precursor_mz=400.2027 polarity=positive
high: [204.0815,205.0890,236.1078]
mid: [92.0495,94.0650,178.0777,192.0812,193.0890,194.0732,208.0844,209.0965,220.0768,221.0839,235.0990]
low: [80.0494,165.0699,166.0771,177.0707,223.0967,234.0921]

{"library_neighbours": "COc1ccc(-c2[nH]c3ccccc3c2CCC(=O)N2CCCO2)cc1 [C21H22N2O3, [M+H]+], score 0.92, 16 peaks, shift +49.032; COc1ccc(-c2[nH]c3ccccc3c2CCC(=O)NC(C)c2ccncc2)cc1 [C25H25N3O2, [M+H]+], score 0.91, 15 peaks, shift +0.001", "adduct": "[M+H]+", "candidate_formulas": "C18H25N9S (+0.2 ppm), C25H25N3O2 (+1.9 ppm), C10H23F6N9O (+6.1 ppm); 78 CHNOPSFCl formulas within 10 ppm", "formula": "C25H25N3O2", "smiles": "COc1ccc(-c2[nH]c3ccccc3c2CCC(=O)N(C)Cc2cccnc2)cc1", "name": "3-[2-(4-methoxyphenyl)-1H-indol-3-yl]-N-methyl-N-[(pyridin-3-yl)methyl]propanamide", "instrument": "Bruker timsTOF Pro 2", "collision_energy": "60 eV", "ccs": "191.8"}
